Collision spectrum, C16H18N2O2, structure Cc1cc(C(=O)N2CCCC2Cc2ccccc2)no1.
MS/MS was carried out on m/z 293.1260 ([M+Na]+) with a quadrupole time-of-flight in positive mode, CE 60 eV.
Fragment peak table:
| m/z | rel. int. | ion |
|---|---|---|
| 77.039 | 31 | C6H5+ |
| 91.055 | 999 | C7H7+ |
| 115.054 | 252 | C9H7+ |
| 117.071 | 83 | C9H9+ |
| 128.049 | 64 | C9H6N+ |
| 128.062 | 107 | C10H8+ |
| 129.069 | 67 | C10H9+ |
| 130.078 | 36 | C10H10+ |
| 161.117 | 31 |  |
| 170.099 | 35 |  |
Collision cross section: 164.7
